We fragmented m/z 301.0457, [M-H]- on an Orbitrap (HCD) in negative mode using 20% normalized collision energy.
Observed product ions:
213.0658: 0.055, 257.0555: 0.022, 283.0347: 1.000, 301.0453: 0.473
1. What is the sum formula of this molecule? C14H10N2O6
2. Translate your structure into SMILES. C(=O)(O)c1cc(N=Nc2ccc(O)c(C(=O)O)c2)ccc1O
3. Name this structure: Olsalazine
